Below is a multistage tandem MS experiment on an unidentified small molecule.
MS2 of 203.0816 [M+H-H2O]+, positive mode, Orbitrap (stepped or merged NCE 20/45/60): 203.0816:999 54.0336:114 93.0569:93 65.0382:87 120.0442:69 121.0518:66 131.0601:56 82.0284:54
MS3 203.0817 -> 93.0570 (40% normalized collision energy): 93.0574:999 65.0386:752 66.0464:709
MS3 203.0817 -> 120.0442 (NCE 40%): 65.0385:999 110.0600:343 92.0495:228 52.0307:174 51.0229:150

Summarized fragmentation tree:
C11H11N2O2+ -(C5H4NO2)-> C6H7N+
C11H11N2O2+ -(C4H5NO)-> C7H6NO+
1. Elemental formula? C11H12N2O3
2. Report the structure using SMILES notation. Cc1cc(-n2c(C)cc(C(=O)O)c2C)no1
